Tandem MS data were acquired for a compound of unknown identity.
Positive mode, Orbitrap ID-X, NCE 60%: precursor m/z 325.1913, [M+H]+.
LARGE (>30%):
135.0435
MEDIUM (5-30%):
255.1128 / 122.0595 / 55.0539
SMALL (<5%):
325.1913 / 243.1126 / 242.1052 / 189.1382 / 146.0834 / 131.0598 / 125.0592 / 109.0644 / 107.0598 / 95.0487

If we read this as [M+H]+, the neutral should be 325.1913 - 1.0073 = 324.1840 Da.
Filtering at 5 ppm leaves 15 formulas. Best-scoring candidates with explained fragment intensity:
C20H24N2O2 +0.8 ppm, 100%
C17H25FN2O3 -2.8 ppm, 90%
C18H29O3P -4.3 ppm, 88%
The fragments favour C20H24N2O2 (+0.8 ppm; RDBE 10).
Major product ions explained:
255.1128 C15H15N2O2+, loss of C5H10
135.0435 C8H7O2+, loss of C12H18N2; methylenedioxybenzyl or methoxybenzoyl
122.0595 C7H8NO+, loss of C13H17NO
55.0539 C4H7+, loss of C16H18N2O2
Portions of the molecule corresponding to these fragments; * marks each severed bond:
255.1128 *CN(*)c1ccc(NC(=O)c2ccc(OC)cc2)cc1
135.0435 *C(=O)c1ccc(OC)cc1
Formula C20H24N2O2 - structure COc1ccc(C(=O)Nc2ccc(N3CCCCC3C)cc2)cc1.
